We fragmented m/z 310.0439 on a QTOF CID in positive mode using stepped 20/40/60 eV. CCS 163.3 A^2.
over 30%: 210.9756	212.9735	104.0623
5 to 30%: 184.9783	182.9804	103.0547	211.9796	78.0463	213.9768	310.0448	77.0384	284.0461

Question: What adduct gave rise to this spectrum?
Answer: [M+H-NH3]+
Question: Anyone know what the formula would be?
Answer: C14H19BrN2O2
Question: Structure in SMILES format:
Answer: Cc1cc(C(=O)NCC(C)(C)C(N)=O)c(C)cc1Br
Question: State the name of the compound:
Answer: 3-[(4-bromo-2,5-dimethylphenyl)formamido]-2,2-dimethylpropanamide
